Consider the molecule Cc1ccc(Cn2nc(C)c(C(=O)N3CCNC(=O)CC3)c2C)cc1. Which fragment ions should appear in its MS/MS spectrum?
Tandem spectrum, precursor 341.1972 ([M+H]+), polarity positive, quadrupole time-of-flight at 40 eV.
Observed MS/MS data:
# LARGE
105.071
# MEDIUM
77.039 / 79.054
# SMALL
103.055 / 123.056
CCS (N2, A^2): 184.8
